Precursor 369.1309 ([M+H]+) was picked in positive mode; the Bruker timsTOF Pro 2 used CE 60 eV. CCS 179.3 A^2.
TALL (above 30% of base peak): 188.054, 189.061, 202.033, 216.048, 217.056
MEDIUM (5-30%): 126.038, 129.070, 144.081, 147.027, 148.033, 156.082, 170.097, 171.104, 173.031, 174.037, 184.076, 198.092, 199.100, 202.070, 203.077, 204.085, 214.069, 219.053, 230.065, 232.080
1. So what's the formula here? C17H24N2O3S2
2. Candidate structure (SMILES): Cc1sc(-n2c(C)ccc2C)c(C(=O)NCCCS(C)(=O)=O)c1C
